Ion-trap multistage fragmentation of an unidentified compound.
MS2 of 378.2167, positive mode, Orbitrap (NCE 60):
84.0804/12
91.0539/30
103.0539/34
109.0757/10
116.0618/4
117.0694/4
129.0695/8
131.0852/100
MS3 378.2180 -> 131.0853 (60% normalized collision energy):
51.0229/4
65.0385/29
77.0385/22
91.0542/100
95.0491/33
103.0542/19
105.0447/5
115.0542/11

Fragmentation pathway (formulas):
C23H28N3O2+ -(C13H17N3O2)-> C10H11+
- Give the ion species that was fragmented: [M+H]+
- Formula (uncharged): C23H27N3O2
- Please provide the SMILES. Cc1ccc(NC(=O)C2CCCN(C(=O)C3(c4ccccc4)CCC3)C2)nc1
